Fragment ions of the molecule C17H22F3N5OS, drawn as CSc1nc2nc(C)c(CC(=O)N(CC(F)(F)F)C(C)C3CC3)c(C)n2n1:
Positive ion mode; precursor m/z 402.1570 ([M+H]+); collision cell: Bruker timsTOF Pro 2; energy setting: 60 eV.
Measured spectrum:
strong (>30%): 161.083
medium (5-30%): 120.057 207.070 208.078 288.107 [C11H13F3N5O+] 334.094 [C12H15F3N5OS+]
weak (<5%): 68.025 119.060 160.075 188.070 [C9H9F3N+] 189.078 [C9H9N4O+] 235.065 [C10H11N4OS+]
